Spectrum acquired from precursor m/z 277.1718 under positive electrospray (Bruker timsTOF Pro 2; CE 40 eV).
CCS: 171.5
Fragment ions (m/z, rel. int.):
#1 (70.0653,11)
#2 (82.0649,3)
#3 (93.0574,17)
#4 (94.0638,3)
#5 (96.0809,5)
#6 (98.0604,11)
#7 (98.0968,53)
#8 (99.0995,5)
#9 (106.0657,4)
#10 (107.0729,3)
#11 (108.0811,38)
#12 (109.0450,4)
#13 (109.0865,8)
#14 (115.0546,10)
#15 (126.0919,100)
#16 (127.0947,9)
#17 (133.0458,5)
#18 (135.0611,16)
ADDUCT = [M+H]+
FORMULA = C16H21FN2O
SMILES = C1C(NC(=O)C2CCN(C)CC2)C1c1cccc(F)c1
